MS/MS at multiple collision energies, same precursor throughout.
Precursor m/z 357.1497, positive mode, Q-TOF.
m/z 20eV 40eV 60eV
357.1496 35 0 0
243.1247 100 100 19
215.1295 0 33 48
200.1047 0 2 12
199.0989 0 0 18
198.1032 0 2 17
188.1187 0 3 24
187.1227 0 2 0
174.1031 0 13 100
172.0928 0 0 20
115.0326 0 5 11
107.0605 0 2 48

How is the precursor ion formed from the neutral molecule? [M+H]+. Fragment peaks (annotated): 243.1247 C13H15N4O+, 215.1295 C12H15N4+, 199.0989 C11H11N4+, 198.1032 C12H12N3+, 115.0326 C4H7N2S+, 107.0605 C6H7N2+. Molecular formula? C17H20N6OS. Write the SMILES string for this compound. Cc1cc(C)nc(-n2nc(C)c(CC(=O)Nc3nc(C)cs3)c2C)n1.
